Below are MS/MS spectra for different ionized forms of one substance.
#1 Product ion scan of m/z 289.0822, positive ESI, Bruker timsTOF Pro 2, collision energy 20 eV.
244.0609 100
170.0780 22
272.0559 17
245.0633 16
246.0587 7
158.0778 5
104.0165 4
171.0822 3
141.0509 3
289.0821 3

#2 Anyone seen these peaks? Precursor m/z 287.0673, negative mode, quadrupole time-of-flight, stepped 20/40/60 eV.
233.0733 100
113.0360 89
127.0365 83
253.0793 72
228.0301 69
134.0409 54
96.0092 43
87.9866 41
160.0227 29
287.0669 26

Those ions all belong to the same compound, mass 288.0749 from 289.0822 as [M+H]+, 288.0746 from 287.0673 as [M-H]-.
Deduce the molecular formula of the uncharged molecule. C12H14F2N2O2S. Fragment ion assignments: from the [M+H]+ precursor, 272.0559 C12H12F2NO2S+, 244.0609 C11H12F2NOS+, 170.0780 C9H10F2N+, 158.0778 C8H10F2N+, 104.0165 C3H6NOS+. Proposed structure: NC(=O)CSCC(=O)NCCc1cccc(F)c1F. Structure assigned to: 2-[(carbamoylmethyl)sulfanyl]-N-[2-(2,3-difluorophenyl)ethyl]acetamide.
